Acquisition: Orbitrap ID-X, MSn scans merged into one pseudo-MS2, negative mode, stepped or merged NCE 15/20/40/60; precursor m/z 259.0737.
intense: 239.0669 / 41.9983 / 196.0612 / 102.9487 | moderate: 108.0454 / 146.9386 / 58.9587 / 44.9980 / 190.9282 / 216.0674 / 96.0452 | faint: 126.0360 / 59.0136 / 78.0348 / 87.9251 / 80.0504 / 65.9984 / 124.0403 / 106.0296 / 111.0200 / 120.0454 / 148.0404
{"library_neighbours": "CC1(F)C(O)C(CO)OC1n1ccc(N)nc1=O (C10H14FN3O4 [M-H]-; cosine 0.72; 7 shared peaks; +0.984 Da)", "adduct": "[M-H]-", "candidate_formulas": "C10H13FN2O5 (+0.5 ppm), C7H18Cl2N4O2 (+1.1 ppm), C11H17O5P (-1.5 ppm); 15 CHNOPSFCl formulas within 5 ppm", "formula": "C10H13FN2O5", "diagnostic_ions": "41.9983 = cyanate", "class": "Nucleosides, nucleotides, and analogues > Pyrimidine nucleosides > Pyrimidine 2-deoxyribonucleosides", "smiles": "CC1(F)C(O)C(CO)OC1n1ccc(=O)[nH]c1=O"}
